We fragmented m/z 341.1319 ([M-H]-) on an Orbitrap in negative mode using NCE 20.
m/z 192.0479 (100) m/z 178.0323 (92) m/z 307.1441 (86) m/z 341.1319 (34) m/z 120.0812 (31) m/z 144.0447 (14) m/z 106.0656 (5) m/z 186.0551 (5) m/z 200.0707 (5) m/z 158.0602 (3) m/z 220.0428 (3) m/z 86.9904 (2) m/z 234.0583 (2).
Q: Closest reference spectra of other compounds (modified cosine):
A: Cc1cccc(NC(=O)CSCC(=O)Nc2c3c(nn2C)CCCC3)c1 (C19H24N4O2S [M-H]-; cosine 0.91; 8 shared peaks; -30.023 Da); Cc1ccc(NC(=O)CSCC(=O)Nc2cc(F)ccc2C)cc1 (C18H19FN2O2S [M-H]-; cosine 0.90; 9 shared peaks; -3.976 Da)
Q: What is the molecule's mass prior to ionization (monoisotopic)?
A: 342.1402
Q: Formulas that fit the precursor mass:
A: C20H23O3P (+2.0 ppm), C11H21ClF2N6O2 (+2.7 ppm), C19H22N2O2S (-3.0 ppm), C11H20F6N2O3 (+4.0 ppm), C17H21F3N2S (+4.2 ppm); 34 CHNOPSFCl formulas within 5 ppm
Q: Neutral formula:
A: C19H22N2O2S
Q: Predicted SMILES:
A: CCc1ccccc1NC(=O)CSCC(=O)Nc1ccc(C)cc1
